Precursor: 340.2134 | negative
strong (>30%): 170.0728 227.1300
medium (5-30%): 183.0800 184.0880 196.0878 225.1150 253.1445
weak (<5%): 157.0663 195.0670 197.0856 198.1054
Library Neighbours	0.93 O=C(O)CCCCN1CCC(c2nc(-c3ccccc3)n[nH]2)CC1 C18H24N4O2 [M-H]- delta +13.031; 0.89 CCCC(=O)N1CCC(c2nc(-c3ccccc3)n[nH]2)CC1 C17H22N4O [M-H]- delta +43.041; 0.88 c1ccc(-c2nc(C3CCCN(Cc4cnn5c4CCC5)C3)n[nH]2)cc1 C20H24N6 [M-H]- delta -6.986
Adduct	[M-H]-
Candidate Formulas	C16H33F2NO2S (+2.0 ppm), C19H27N5O (-2.6 ppm), C16H30F3NO3 (+8.5 ppm); 20 CHNOPSFCl formulas within 10 ppm
Formula	C19H27N5O
Fragments	227.1300 C13H15N4-, 225.1150 C13H13N4-, 170.0728 C10H8N3-
Rdbe	9
Groups	amide; tertiary amine; benzene ring; piperidine
Smiles	CC(C)NC(=O)C(C)N1CCC(c2nc(-c3ccccc3)n[nH]2)CC1
Instrument	Bruker timsTOF Pro 2
Collision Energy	60 eV
Ccs	200.0
